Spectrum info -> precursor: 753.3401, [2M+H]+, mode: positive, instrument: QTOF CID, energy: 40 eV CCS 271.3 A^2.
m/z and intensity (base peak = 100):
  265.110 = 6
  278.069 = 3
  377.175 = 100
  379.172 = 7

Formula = C19H25ClN4O2
Precursor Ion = C38H51Cl2N8O4+
Groups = amide, aniline nitrogen, benzene ring, piperidine, aryl chloride
Smiles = CC(C)c1noc(CNc2ccc(C(=O)N3CCCCC3C)c(Cl)c2)n1
